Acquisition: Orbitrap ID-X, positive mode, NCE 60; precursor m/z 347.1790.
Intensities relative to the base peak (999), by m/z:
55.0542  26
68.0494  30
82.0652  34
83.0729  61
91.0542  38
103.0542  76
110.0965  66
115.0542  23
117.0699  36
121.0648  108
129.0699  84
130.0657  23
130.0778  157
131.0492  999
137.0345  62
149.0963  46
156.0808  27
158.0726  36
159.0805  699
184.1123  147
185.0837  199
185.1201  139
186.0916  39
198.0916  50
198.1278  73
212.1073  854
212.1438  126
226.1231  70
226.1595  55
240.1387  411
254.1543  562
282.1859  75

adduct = [M+H]+
formula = C19H26N2O2S
smiles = N=S1(=O)CCCC2(CCCN2C(=O)c2cccc(C3CCC3)c2)C1
